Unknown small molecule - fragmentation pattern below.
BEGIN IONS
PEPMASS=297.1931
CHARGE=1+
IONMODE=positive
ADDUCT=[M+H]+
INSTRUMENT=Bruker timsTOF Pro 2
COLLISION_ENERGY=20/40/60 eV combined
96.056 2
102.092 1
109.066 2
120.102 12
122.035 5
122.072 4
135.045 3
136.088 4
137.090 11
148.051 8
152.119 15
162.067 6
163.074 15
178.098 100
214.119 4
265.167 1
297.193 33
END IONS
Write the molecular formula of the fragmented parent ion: C14H25N4O3+
Main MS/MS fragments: 178.098 C9H12N3O+, 162.067 C8H8N3O+, 152.119 C8H14N3+, 122.035 C5H4N3O+, 120.102 C5H14NO2+
Fragment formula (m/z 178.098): C9H12N3O+
What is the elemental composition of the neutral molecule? C14H24N4O3
Index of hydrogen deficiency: 5
What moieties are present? alcohol, methoxy, urea, pyrimidine
Propose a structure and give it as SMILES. COCCC(CO)NC(=O)Nc1cnc(C(C)(C)C)nc1
Which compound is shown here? 1-(2-tert-butylpyrimidin-5-yl)-3-(1-hydroxy-4-methoxybutan-2-yl)urea
